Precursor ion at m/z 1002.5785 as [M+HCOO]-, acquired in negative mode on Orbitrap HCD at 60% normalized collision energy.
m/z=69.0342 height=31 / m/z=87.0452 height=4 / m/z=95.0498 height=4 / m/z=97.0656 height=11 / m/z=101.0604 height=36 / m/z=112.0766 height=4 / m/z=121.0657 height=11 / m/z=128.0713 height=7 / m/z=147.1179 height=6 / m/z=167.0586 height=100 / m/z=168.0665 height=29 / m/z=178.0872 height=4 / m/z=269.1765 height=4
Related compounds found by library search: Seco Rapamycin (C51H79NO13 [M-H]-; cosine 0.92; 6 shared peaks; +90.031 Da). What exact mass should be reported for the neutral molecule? 957.5814. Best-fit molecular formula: C53H83NO14. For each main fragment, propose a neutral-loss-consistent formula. 121.0657 C8H9O-, 101.0604 C5H9O2-, 97.0656 C6H9O-, 95.0498 C6H7O-, 87.0452 C4H7O2-, 69.0342 C4H5O-. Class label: Phenylpropanoids and polyketides > Macrolide lactams. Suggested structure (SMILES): COC1CC2CCC(C)C(O)(O2)C(=O)C(=O)N2CCCCC2C(=O)OC(C(C)CC2CCC(OCCO)C(OC)C2)CC(=O)C(C)C=C(C)C(O)C(OC)C(=O)C(C)CC(C)C=CC=CC=C1C. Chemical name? 001, RAD.
